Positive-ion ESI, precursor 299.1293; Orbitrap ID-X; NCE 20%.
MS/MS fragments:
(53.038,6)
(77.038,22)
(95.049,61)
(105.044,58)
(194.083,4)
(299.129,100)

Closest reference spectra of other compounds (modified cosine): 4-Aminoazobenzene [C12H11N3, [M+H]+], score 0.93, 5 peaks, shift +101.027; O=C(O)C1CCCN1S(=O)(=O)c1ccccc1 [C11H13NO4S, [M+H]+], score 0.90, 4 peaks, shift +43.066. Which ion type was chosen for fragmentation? [M]+. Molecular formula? C19H15N4+. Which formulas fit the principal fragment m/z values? 77.038 C6H5+. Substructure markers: 77.038 = phenyl. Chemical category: Organoheterocyclic compounds > Azoles > Tetrazoles. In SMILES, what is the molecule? c1(-n2nc(-c3ccccc3)n[n+]2-c2ccccc2)ccccc1. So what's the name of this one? Triphenyltetrazolium.
